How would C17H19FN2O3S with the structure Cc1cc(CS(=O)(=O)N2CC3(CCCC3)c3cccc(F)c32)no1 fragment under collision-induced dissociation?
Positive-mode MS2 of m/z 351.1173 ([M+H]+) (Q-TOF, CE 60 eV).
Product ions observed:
30-100%: 148.056
5-30%: 175.078 163.075 163.067 158.058 156.085 147.051 143.086 135.048 128.058 128.052 98.097 89.039
Collision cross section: 187.6
